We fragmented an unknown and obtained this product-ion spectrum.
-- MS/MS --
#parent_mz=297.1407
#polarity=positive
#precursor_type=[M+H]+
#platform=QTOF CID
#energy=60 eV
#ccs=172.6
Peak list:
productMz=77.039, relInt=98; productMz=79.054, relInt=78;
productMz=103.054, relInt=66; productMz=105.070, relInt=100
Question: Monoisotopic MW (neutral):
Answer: 296.1325
Question: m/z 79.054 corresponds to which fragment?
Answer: C6H7+
Question: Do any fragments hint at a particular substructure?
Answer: 77.039 = phenyl
Question: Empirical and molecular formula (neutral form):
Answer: C18H17FN2O
Question: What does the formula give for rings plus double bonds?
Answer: 11
Question: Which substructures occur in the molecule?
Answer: methoxy, aniline nitrogen, benzene ring, pyridine, aryl fluoride
Question: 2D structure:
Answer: COCc1cccc(CNc2ccnc3c(F)cccc23)c1
